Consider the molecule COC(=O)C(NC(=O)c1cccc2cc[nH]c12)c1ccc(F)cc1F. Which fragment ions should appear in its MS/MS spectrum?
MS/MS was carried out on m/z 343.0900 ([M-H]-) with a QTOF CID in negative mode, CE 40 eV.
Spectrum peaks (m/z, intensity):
strong (>30%): 267.073
medium (5-30%): 113.022 141.046 169.041 246.060 247.067 263.062 266.066 291.057
weak (<5%): 93.014 138.016 243.057
CCS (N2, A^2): 178.8
